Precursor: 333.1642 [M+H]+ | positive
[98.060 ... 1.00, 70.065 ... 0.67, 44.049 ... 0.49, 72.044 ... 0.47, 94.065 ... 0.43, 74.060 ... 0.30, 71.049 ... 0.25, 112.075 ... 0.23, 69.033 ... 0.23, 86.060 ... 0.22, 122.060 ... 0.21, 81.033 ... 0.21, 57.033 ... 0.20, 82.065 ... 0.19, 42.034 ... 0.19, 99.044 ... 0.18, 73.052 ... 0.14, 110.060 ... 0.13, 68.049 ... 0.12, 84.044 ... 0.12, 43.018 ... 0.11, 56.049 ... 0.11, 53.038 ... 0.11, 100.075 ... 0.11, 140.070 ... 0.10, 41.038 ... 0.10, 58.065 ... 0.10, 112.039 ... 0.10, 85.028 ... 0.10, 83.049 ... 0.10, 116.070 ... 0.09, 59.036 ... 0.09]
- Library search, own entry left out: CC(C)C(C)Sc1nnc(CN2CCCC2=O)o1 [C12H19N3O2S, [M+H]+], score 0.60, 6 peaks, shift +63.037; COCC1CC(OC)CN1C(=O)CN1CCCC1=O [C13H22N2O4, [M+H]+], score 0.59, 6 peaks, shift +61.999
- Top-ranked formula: C14H24N2O7
- Determine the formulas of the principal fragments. 112.075 C6H10NO+, 98.060 C5H8NO+, 94.065 C6H8N+, 74.060 C3H8NO+, 72.044 C3H6NO+, 71.049 C4H7O+, 70.065 C4H8N+, 44.049 C2H6N+
- Name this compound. Spectinomycin
- Which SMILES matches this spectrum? CNC1C(O)C(NC)C2OC3(O)C(=O)CC(C)OC3OC2C1O
- Characteristic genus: Streptomyces
- Instrument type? Orbitrap ID-X
- Energy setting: NCE 60%
